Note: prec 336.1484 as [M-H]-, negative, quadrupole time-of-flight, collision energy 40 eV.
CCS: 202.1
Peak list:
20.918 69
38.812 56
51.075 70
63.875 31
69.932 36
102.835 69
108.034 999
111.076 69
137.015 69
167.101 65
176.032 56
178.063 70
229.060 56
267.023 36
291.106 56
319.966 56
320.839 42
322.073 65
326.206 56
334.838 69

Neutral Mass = 337.1539
Precursor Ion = C18H18N5O2-
Fragments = 178.063 C8H8N3O2-
Formula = C18H19N5O2
Smiles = c1cc(NC(=O)NCc2ccnn2C)cc(OCc2ccccc2)n1
Name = 1-[2-(benzyloxy)pyridin-4-yl]-3-[(1-methyl-1H-pyrazol-5-yl)methyl]urea
